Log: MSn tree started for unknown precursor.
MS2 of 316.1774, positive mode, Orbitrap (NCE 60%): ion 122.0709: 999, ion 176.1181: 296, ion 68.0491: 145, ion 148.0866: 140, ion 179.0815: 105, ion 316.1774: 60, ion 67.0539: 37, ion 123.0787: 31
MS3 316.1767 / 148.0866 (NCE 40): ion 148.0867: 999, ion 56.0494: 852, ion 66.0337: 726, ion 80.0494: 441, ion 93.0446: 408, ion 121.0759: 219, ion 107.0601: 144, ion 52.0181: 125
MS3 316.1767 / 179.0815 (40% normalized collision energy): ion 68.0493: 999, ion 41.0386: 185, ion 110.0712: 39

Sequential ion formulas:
C16H22N5O2+, minus C8H12N2O2 gives C8H10N3+
C16H22N5O2+, minus C7H11N3 gives C9H11N2O2+
Adduct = [M+H]+
Formula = C16H21N5O2
Smiles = Cc1cc(N2CCC(N3CC(=O)N(C4CC4)C3=O)CC2)ncn1
